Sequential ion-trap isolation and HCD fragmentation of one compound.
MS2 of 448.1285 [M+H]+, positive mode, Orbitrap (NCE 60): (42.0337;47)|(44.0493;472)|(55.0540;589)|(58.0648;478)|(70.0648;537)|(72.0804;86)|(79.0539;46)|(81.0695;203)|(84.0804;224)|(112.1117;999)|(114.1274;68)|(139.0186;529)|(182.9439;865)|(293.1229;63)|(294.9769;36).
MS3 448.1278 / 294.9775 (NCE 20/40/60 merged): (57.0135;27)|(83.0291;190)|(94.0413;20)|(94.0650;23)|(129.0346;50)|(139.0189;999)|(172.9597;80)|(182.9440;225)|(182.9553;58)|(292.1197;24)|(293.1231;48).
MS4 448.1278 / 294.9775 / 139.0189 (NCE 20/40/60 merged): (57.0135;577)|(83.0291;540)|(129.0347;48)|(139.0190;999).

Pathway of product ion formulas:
C23H28BrFNO2+, minus C10H19N gives C13H9BrFO2+, minus C6H5Br gives C7H4FO2+
Q: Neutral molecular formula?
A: C23H27BrFNO2
Q: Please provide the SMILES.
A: C=CCN(C)CCCCCCOc1ccc(C(=O)c2ccc(Br)cc2)c(F)c1
Q: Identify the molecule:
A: Ro 48-8071
